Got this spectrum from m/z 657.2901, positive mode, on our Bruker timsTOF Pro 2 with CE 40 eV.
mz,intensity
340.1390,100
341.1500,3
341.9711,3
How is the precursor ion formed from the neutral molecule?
[2M+Na]+
Which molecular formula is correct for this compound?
C15H19N5O3
What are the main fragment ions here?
340.1390 C15H19N5NaO3+
Compute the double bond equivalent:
9
